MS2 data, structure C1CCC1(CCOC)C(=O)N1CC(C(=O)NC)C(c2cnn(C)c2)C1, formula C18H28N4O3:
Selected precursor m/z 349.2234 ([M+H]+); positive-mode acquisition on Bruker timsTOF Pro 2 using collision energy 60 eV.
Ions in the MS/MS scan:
81.0704 100 C6H9+
79.0548 88 C6H7+
77.0390 19 C6H5+
83.0860 4 C6H11+
65.0391 3 C5H5+
95.0606 2 C5H7N2+
CCS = 185.8
